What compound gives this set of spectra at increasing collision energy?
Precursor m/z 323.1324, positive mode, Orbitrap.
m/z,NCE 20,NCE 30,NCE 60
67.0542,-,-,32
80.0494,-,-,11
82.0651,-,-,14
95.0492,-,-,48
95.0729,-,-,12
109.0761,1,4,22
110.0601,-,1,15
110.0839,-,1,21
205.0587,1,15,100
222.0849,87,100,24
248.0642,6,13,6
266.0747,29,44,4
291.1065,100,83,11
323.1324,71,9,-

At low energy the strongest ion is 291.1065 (C11H14F3N4O2+), but at high energy 205.0587 (C8H8F3N2O+) outgrows it.
The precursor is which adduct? [M+H]+. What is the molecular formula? C12H17F3N4O3. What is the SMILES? FC(F)(F)c1nnc(C2CCN(C(=O)NCCOC)CC2)o1.
